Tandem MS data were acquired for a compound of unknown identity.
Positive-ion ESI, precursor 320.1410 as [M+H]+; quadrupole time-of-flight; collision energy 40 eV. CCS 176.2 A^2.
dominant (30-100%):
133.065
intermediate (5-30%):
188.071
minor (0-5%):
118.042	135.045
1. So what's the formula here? C16H18FN3O3
2. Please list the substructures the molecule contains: amide; methoxy; tertiary amine; benzene ring; pyrrolidine
3. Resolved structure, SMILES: c1cc(-c2cnc(CN3CC(F)CC3C(N)=O)o2)ccc1OC
4. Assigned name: (2S,4R)-4-fluoro-1-{[5-(4-methoxyphenyl)-1,3-oxazol-2-yl]methyl}pyrrolidine-2-carboxamide
